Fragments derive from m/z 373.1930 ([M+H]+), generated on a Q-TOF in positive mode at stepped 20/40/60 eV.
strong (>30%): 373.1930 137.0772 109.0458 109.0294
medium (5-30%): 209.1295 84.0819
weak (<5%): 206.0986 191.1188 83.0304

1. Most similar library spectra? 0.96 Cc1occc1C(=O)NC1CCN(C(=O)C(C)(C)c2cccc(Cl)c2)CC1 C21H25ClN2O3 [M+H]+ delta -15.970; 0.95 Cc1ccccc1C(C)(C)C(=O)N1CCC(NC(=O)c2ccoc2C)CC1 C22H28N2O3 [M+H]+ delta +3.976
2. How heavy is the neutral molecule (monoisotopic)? 372.1849
3. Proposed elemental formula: C21H25FN2O3
4. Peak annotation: 137.0772 C9H10F+; 109.0458 C7H6F+; 84.0819 C5H10N+
5. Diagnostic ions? 109.0458 = fluorobenzyl, 84.0819 = tetrahydropyridinium (piperidine type)
6. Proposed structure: c1(C(=O)NC2CCN(C(=O)C(C)(C)c3cccc(F)c3)CC2)ccoc1C
